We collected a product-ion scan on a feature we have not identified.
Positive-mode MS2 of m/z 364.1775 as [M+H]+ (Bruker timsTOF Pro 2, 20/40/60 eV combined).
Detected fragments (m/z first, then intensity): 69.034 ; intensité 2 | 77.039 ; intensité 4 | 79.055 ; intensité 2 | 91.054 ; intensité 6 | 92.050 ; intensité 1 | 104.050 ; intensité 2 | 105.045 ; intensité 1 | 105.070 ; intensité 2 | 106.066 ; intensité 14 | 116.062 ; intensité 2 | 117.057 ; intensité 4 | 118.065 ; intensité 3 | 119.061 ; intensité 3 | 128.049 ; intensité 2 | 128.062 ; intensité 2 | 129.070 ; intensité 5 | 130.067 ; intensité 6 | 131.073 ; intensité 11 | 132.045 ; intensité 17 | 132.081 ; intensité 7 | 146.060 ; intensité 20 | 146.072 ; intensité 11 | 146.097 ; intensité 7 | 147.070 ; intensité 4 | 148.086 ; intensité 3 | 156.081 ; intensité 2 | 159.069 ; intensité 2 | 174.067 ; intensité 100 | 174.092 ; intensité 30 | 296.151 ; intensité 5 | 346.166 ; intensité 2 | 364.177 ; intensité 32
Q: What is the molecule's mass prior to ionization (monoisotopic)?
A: 363.1695
Q: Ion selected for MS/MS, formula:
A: C20H22N5O2+
Q: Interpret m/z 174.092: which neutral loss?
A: C9H10N4O
Q: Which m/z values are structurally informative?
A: 91.054 = benzyl/tropylium
Q: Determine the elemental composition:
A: C20H21N5O2
Q: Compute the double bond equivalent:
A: 13
Q: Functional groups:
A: amide; benzene ring; pyridine; pyrazole
Q: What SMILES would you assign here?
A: Cc1nn(C)c2ncc(C(=O)NCc3cccc(NC(=O)C4CC4)c3)cc12
